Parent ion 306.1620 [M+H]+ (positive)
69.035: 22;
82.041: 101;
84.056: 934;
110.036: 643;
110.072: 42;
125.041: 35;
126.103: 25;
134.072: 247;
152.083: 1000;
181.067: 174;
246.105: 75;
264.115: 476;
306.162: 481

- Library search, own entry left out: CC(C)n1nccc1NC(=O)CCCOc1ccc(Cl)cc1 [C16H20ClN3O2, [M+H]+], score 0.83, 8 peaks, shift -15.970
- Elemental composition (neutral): C16H20FN3O2
- The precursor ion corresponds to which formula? C16H21FN3O2+
- Structure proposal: CC(C#N)CNC(=O)C(c1cccc(F)c1)N1CCOCC1
- Instrument: Bruker timsTOF Pro 2
- Energy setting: 20/40/60 eV combined
- CCS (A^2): 167.0
